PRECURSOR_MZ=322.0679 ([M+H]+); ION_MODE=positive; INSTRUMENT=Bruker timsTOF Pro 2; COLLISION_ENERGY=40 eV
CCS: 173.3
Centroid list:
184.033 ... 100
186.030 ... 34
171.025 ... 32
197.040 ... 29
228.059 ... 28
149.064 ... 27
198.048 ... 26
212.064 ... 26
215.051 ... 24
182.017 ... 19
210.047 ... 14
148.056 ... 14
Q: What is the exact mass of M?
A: 321.0602
Q: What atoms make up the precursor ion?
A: C13H18ClFNO3S+
Q: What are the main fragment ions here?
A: 228.059 C11H12ClFNO+, 184.033 C9H8ClFN+, 149.064 C6H13O2S+
Q: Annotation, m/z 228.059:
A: C11H12ClFNO+
Q: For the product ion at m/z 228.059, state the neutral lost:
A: C2H6O2S
Q: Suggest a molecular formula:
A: C13H17ClFNO3S
Q: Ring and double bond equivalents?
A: 5
Q: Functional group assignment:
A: tertiary amine; benzene ring; morpholine; aryl fluoride; aryl chloride
Q: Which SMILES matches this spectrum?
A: CS(=O)(=O)CCN1CCOC(c2ccc(F)c(Cl)c2)C1
